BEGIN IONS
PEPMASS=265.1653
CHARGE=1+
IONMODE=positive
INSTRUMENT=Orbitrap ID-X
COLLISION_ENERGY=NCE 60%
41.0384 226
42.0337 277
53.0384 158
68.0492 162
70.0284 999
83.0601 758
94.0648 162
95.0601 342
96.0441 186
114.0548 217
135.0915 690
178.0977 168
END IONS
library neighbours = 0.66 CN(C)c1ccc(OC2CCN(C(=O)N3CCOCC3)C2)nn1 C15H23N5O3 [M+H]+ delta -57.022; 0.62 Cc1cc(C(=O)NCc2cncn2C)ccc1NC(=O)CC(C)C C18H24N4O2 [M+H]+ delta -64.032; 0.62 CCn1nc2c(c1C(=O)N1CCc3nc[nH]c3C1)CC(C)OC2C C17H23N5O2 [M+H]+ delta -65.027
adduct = [M+H]+
formula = C13H20N4O2
fragments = 135.0915 C8H11N2+, 95.0601 C5H7N2+, 83.0601 C4H7N2+, 70.0284 C3H4NO+, 42.0337 C2H4N+
smiles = Cc1cnn(C2CCN(C(=O)N3CCOCC3)C2)c1
